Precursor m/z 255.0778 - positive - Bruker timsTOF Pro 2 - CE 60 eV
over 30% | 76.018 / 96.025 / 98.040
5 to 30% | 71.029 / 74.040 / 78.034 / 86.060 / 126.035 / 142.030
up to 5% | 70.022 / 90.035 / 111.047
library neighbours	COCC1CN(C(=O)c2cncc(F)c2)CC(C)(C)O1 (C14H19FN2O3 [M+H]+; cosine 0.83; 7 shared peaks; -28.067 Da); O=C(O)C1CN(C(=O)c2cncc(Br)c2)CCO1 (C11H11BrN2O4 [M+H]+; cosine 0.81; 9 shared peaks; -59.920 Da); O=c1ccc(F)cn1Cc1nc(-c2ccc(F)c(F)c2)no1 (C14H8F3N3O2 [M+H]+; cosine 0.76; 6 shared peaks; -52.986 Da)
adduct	[M+H]+
formula	C11H11FN2O4
fragments	98.040 C5H5FN+; 96.025 C5H3FN+; 76.018 C5H2N+
smiles	O=C(O)C1COCCN1C(=O)c1cncc(F)c1
